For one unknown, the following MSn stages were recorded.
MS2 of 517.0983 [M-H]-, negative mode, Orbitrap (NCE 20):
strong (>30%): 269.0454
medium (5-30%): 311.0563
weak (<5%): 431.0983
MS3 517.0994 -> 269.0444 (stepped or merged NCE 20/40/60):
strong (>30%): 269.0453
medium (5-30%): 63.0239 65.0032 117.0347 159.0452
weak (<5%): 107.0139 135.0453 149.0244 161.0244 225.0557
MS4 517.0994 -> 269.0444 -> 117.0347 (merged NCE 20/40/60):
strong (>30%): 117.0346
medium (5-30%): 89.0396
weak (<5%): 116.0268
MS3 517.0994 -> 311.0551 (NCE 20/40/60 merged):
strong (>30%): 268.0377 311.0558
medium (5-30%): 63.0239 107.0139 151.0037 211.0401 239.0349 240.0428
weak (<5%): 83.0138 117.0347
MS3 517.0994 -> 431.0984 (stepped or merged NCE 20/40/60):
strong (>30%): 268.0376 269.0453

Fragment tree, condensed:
C24H21O13- -(C9H12O8)-> C15H9O5- -(C7H4O4)-> C8H5O-
C24H21O13- -(C7H10O7)-> C17H11O6-
C24H21O13- -(C3H2O3)-> C21H19O10-
Formula: C24H22O13
Class: Flavonoids
Name: 6''-Malonylcosmosiin
Smiles: C1(O)C(COC(=O)CC(=O)O)OC(Oc2cc(O)c3c(=O)cc(-c4ccc(O)cc4)oc3c2)C(O)C1O
Reported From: Chrysanthemum x morifolium
